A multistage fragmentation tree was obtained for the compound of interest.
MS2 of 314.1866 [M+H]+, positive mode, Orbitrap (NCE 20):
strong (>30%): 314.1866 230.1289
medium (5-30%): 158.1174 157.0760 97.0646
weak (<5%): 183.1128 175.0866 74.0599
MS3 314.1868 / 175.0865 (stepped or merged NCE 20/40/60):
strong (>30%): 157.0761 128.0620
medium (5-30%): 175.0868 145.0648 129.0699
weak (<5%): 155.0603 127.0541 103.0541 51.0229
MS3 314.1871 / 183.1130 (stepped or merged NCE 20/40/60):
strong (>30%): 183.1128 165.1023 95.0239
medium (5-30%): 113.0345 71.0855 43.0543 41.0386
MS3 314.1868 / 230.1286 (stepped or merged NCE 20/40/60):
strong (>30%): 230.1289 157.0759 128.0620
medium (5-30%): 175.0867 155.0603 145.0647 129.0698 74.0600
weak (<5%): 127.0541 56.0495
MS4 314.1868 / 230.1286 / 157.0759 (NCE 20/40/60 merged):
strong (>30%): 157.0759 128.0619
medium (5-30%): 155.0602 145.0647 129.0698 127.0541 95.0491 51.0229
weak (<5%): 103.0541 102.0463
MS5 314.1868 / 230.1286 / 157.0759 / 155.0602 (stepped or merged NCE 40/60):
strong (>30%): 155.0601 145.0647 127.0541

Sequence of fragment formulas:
C18H24N3O2+, minus C8H13NO gives C10H11N2O+
C18H24N3O2+, minus C5H8O gives C13H16N3O+, minus C3H7NO gives C10H9N2+, minus H2 gives C10H7N2+
Formula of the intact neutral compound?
C18H23N3O2
Annotation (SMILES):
c1ccc(-c2cc(CN3CCOC4(CCCOC4)C3)[nH]n2)cc1
